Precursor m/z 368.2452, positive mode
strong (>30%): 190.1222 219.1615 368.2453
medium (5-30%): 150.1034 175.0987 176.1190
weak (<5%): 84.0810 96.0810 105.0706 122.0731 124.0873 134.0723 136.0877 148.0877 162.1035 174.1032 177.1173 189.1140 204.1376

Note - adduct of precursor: [M+H]+. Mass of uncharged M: 367.2372. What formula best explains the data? C21H29N5O. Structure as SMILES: Cc1ccccc1CNC(=O)C(C)N1CCN(c2cc(C3CC3)n[nH]2)CC1. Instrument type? Bruker timsTOF Pro 2. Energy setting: 20/40/60 eV combined. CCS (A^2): 202.2.
